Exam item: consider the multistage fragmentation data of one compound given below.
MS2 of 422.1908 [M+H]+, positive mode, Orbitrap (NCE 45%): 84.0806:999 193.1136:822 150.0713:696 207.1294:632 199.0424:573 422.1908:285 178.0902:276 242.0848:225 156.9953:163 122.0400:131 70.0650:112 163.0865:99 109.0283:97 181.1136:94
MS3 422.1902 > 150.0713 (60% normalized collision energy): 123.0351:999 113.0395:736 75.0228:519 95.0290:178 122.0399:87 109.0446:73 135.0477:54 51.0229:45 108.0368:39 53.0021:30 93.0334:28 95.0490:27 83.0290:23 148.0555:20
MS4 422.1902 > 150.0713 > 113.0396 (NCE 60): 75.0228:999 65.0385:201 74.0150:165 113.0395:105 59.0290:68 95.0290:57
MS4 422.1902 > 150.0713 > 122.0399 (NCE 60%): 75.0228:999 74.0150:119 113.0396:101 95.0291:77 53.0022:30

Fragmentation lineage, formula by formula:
C21H29FN3O3S+ -(C12H20N2O3S)-> C9H9FN+ -(FH4N)-> C9H5+
C21H29FN3O3S+ -(C12H20N2O3S)-> C9H9FN+ -(C2H4)-> C7H5FN+
FORMULA	C21H28FN3O3S
SMILES	CCCOc1ccc(S(=O)(=O)NCCN2CCN(c3ccc(F)cc3)CC2)cc1
